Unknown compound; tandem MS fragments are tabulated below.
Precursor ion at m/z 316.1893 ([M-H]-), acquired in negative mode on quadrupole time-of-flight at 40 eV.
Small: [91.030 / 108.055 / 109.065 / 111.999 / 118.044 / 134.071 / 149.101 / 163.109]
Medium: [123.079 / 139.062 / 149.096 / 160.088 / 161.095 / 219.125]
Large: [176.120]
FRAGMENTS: 219.125 C11H15N4O-; 176.120 C10H14N3-; 160.088 C9H10N3-; 139.062 C5H7N4O-
FORMULA: C15H23N7O
GROUPS: amide, piperidine
SMILES: c1nn(CC)nc1C(=O)N1CCCCC1c1n[nH]c(C(C)C)n1
